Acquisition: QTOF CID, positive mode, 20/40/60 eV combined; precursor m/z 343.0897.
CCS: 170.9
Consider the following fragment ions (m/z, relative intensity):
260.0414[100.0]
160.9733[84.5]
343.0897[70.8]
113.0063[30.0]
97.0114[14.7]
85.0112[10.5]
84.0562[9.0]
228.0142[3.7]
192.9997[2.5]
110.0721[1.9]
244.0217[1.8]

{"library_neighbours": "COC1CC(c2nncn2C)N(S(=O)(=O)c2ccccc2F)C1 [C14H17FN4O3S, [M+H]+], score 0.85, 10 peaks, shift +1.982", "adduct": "[M+H]+", "candidate_formulas": "C13H18N4O3S2 (+1.1 ppm), C10H11FN8O5 (-3.6 ppm), C15H16ClF5O (+4.2 ppm); 103 CHNOPSFCl formulas within 10 ppm", "formula": "C13H18N4O3S2", "rdbe": "7", "smiles": "COC1CC(c2nncn2C)N(S(=O)(=O)c2ccc(C)s2)C1"}
